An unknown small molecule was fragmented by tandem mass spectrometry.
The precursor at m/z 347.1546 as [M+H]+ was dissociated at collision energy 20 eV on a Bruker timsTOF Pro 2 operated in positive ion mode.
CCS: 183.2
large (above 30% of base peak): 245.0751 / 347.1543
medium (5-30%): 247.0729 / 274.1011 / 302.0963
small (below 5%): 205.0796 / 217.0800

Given [M+H]+, one obtains M = 347.1546 - 1.0073 = 346.1473 Da.
Of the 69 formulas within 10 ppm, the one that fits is C17H22N4O2S (+2.8 ppm, RDBE 9).
Key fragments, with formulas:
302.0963 C15H16N3O2S+, loss of dimethylamine or ethylamine (C2H7N)
274.1011 C14H16N3OS+, loss of C3H7NO
245.0751 C13H13N2OS+, loss of C4H10N2O
Substructure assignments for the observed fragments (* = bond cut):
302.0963 *C(=O)CNC(=O)CSc1nccn1-c1ccc(C)cc1C
274.1011 *CNC(=O)CSc1nccn1-c1ccc(C)cc1C
245.0751 *C(=O)CSc1nccn1-c1ccc(C)cc1C
Structure: CCNC(=O)CNC(=O)CSc1nccn1-c1ccc(C)cc1C (C17H22N4O2S).
